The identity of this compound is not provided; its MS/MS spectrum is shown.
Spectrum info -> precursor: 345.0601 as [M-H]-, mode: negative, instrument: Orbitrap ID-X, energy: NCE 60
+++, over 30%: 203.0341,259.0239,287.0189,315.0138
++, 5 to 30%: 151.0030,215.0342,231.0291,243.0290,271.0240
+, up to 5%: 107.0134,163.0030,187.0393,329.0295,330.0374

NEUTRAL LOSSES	C3H6O2 (C3H6O2 (methyl acetate or propionic acid)) to 271.0240
FORMULA	C17H14O8
SMILES	COc1cc(-c2oc3cc(O)cc(O)c3c(=O)c2O)cc(OC)c1O
NAME	Syringetin
